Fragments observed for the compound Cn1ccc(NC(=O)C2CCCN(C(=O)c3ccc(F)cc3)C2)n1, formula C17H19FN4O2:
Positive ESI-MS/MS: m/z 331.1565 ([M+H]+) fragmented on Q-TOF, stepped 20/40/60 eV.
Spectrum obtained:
strong (>30%): 123.0250 234.0933
medium (5-30%): 95.0297 206.0983 331.1569
weak (<5%): 75.0231 191.1300 202.0786
Ion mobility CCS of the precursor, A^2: 176.6
